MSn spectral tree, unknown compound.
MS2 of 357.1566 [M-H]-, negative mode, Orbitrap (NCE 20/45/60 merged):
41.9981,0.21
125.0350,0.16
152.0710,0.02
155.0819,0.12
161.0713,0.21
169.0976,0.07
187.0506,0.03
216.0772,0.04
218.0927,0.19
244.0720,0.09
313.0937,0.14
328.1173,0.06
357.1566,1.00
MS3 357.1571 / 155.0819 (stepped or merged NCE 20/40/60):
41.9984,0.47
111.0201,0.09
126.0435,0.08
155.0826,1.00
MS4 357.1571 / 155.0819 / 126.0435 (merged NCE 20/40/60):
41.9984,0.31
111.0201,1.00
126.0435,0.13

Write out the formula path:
C18H21N4O4-, minus C11H10N2O2 gives C7H11N2O2-, minus C2H5 gives C5H6N2O2-
FORMULA: C18H22N4O4
SMILES: CCC1(CC)NC(=O)N(CC(=O)Nc2ccc3c(c2)C(=O)NCC3)C1=O
